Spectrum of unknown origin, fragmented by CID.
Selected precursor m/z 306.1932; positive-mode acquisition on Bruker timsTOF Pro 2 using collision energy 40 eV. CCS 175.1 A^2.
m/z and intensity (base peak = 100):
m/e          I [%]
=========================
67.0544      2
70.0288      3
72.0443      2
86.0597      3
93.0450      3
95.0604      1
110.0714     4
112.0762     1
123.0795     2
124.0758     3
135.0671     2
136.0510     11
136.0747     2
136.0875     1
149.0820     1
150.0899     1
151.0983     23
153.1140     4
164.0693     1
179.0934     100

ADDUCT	[M+H]+
FORMULA	C15H23N5O2
NAME	3-cyclopropyl-N-[3-(dimethylamino)-6-methylpyridazin-4-yl]morpholine-4-carboxamide
SMILES	Cc1cc(NC(=O)N2CCOCC2C2CC2)c(N(C)C)nn1
